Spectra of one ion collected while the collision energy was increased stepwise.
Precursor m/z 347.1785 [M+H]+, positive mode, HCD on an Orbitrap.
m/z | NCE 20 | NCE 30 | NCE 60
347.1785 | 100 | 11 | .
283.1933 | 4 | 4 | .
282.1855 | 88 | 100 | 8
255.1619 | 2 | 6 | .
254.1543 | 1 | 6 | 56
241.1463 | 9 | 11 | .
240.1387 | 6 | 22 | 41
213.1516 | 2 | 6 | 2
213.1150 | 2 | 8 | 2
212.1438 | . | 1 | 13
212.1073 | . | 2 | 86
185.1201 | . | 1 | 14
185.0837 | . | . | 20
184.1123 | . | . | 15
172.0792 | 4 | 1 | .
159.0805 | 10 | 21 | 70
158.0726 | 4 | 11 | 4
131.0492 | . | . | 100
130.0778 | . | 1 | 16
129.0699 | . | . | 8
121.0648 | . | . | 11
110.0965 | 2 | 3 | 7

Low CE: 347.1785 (C19H27N2O2S+) most intense. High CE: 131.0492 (C9H7O+) most intense.
1. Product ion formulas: 282.1855 C19H24NO+, 254.1543 C17H20NO+, 241.1463 C16H19NO+, 240.1387 C16H18NO+, 212.1438 C15H18N+, 212.1073 C14H14NO+, 185.1201 C13H15N+, 185.0837 C12H11NO+
2. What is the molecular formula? C19H26N2O2S
3. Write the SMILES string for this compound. N=S1(=O)CCCC2(CCCN2C(=O)c2cccc(C3CCC3)c2)C1
